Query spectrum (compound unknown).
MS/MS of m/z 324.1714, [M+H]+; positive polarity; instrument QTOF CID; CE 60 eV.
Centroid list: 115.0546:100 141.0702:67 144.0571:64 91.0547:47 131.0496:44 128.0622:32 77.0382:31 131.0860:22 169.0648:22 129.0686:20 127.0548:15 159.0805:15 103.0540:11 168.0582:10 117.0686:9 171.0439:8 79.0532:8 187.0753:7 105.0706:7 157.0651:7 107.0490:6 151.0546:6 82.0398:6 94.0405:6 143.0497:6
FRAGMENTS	144.0571 C8H6N3+, 141.0702 C11H9+, 131.0496 C9H7O+, 115.0546 C9H7+, 91.0547 C7H7+
FORMULA	C19H21N3O2
SMILES	O=C(Nc1cnn(CC2CC2)c1)C1CC12CCOc1ccccc12
NAME	N-[1-(cyclopropylmethyl)-1H-pyrazol-4-yl]-2,3-dihydrospiro[1-benzopyran-4,1'-cyclopropane]-3'-carboxamide
